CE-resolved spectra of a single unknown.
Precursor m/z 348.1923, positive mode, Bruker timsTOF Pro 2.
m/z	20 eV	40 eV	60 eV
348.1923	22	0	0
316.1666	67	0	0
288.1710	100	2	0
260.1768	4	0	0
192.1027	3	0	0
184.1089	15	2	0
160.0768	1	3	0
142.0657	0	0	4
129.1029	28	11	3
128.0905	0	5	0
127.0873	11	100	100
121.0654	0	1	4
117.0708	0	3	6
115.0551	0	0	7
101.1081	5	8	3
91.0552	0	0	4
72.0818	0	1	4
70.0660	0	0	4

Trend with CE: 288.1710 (C16H22N3O2+) dominant early, 127.0873 (C6H11N2O+) dominant late.
Question: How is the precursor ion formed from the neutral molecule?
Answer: [M+H]+
Question: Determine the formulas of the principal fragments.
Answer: 316.1666 C17H22N3O3+, 288.1710 C16H22N3O2+, 184.1089 C8H14N3O2+, 129.1029 C6H13N2O+, 127.0873 C6H11N2O+
Question: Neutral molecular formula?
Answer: C18H25N3O4
Question: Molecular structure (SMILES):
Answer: COC(=O)C(C)(CNC(=O)N1CC(=O)N(C)C(C)C1)c1ccccc1
